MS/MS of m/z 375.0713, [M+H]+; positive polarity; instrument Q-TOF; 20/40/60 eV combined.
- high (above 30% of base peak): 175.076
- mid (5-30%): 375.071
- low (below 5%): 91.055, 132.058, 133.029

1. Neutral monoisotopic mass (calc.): 374.0630
2. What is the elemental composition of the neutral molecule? C18H19BrN2O2
3. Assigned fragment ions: 175.076 C11H11O2+, 133.029 C8H5O2+, 91.055 C7H7+
4. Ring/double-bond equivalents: 10
5. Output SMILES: N(C(=O)c1ccc2c(c1)C(C)(C)CO2)C(C)c1ccc(Br)cn1
